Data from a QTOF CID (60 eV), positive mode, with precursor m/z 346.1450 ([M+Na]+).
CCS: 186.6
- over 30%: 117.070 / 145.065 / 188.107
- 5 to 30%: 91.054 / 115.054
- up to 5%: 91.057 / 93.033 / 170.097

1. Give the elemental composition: C17H25NO3S
2. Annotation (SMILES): CC(C)(C)N(CCS(C)(=O)=O)C(=O)c1ccc2c(c1)CCC2
